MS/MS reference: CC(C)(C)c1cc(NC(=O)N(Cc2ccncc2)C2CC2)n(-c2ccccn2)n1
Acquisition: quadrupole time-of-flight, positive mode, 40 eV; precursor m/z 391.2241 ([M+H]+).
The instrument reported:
243.1255	100	C13H15N4O+
187.0625	15	C9H7N4O+
149.1081	9	C9H13N2+
147.0924	5	C9H11N2+
144.0564	3	C8H6N3+
119.0609	4	C7H7N2+
92.0499	8	C6H6N+
CCS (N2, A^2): 210.0
